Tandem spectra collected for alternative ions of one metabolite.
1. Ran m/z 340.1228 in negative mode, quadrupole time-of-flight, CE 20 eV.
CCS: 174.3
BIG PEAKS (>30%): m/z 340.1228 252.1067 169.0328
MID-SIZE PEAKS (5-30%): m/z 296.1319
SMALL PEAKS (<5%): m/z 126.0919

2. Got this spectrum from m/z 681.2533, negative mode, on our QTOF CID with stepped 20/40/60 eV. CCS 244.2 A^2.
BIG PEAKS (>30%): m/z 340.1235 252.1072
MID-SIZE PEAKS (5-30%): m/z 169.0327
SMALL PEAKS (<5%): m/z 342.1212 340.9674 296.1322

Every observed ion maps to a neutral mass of 341.1301 from 340.1228 as [M-H]-, 341.1303 from 681.2533 as [2M-H]-.
Formula	C16H23NO5S
Fragments	from the [M-H]- precursor, 296.1319 C15H22NO3S-, 252.1067 C13H18NO2S-, 169.0328 C8H9O2S-
Smiles	c1(C(=O)O)cc(S(=O)(=O)N2CCCC(C(C)O)C2)cc(C)c1C
